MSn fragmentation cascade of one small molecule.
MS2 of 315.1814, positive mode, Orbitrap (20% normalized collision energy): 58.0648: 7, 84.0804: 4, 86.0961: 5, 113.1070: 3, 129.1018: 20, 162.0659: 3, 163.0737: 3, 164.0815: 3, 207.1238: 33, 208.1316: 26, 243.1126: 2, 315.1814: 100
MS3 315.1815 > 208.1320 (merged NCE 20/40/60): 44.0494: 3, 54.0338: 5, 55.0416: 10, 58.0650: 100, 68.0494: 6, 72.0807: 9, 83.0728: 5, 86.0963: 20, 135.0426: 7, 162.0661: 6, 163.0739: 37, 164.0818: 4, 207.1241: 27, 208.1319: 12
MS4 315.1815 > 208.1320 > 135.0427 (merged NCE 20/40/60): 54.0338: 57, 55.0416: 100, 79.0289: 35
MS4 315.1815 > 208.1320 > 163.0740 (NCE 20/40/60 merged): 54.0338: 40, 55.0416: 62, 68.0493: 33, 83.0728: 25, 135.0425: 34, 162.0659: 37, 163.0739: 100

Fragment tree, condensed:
C17H23N4O2+ -(C7H7O)-> C10H16N4O+ -(C4H11N)-> C6H5N3O+
C17H23N4O2+ -(C7H7O)-> C10H16N4O+ -(C2H7N)-> C8H9N3O+
Determine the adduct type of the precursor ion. [M+H]+
Deduce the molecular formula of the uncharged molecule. C17H22N4O2
Enter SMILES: Cc1ccc(OCc2nc(C#N)c(NCCCN(C)C)o2)cc1
